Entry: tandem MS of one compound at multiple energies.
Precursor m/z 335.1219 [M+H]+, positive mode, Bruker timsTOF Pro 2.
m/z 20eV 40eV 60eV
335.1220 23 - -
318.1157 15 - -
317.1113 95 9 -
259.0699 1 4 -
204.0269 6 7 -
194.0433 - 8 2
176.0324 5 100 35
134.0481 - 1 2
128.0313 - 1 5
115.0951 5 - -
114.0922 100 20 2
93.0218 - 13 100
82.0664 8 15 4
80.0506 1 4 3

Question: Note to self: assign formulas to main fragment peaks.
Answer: 317.1113 C14H16F3N2O3+; 176.0324 C7H5F3NO+; 114.0922 C6H12NO+; 82.0664 C5H8N+
Question: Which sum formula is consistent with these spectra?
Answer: C14H17F3N2O4
Question: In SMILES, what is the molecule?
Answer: COC1CC(CO)N(C(=O)c2cccc(OCC(F)(F)F)n2)C1
